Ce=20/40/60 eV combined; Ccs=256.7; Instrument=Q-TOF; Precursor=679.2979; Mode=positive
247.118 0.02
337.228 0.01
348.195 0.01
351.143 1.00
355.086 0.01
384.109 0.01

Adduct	[2M+Na]+
Formula	C17H20N4O3
Fragments	351.143 C17H20N4NaO3+
Groups	amide; lactam; benzene ring; imidazole
Smiles	c1c(C(=O)N2CC(N3CCCC3=O)C2)ccc2[nH]c(=O)n(CC)c12
